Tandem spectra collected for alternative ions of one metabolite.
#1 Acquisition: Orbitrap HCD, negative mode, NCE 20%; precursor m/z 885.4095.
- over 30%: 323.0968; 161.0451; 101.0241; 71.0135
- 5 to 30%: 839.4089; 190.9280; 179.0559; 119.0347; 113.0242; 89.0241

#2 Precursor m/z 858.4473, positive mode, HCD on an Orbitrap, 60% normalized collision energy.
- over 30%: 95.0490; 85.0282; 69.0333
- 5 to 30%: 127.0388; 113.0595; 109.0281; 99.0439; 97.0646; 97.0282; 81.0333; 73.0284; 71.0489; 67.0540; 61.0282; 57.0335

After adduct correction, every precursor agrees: 840.4113 from 885.4095 as [M+HCOO]-; 840.4135 from 858.4473 as [M+NH4]+.
Formula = C42H64O17
Fragments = from the [M+NH4]+ precursor, 97.0282 C5H5O2+, 95.0490 C6H7O+, 85.0282 C4H5O2+, 69.0333 C4H5O+, 67.0540 C5H7+
Smiles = COC1CC(OC2CCC3(C)C(=CCC4C3CCC3(C)C(C5=CC(=O)OC5)CCC43O)C2)OC(C)C1OC1OC(COC2OC(CO)C(O)C(O)C2O)C(O)C(O)C1O
